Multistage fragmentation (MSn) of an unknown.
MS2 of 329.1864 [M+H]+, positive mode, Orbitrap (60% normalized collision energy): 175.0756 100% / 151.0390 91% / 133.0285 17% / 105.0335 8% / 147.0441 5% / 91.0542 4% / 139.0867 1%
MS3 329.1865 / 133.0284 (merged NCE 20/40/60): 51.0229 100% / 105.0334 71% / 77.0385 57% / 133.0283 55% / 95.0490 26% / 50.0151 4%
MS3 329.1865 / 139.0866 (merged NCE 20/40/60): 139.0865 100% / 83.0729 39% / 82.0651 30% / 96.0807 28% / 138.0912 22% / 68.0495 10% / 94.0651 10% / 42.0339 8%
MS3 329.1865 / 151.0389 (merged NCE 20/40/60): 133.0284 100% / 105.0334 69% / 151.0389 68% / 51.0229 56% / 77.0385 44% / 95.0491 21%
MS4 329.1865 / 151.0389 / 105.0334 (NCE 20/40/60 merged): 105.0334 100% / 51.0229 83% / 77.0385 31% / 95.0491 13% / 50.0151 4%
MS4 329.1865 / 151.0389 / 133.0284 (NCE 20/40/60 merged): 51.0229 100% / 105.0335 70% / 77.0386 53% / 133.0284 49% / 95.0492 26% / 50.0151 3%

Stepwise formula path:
C19H25N2O3+, minus C11H20N2O gives C8H5O2+
C19H25N2O3+, minus C12H14O2 gives C7H11N2O+
Formula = C19H24N2O3
Smiles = CC1(C)COc2c(C(=O)N3CCC4(CC3)CNC(=O)C4)cccc21
Name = 8-(3,3-dimethyl-2,3-dihydro-1-benzofuran-7-carbonyl)-2,8-diazaspiro[4.5]decan-3-one
